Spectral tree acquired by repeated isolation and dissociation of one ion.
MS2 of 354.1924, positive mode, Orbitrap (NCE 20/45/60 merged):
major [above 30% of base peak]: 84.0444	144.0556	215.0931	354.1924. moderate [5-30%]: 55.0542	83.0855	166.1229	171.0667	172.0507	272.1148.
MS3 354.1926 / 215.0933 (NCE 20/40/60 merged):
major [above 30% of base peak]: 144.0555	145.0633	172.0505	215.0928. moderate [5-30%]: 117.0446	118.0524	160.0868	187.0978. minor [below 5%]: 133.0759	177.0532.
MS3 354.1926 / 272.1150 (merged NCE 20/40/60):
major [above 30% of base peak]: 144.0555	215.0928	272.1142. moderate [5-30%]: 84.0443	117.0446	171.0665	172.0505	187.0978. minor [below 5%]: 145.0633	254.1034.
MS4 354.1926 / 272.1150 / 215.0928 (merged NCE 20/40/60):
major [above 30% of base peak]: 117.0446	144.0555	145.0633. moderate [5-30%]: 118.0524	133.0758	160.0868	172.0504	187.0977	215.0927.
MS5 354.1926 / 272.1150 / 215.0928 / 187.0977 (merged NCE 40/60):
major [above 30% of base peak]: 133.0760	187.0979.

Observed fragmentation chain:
C19H24N5O2+, minus C8H13NO gives C11H11N4O+
C19H24N5O2+, minus C6H10 gives C13H14N5O2+, minus C2H3NO gives C11H11N4O+, minus CO gives C10H11N4+
Adduct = [M+H]+
Formula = C19H23N5O2
Smiles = c1(-c2cc(C(=O)NC3CCN(C4CCCCC4)C3=O)ccn2)ncc[nH]1
